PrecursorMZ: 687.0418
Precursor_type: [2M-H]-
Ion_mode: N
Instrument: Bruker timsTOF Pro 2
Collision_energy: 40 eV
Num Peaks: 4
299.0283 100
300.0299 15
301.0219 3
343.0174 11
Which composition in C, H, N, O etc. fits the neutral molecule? C11H12N4O5S2
Fragment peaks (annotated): 343.0174 C11H11N4O5S2-
Identify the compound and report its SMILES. s1c(S(=O)(=O)Nc2cnn(CC(N)=O)c2)cc(C)c1C(=O)O
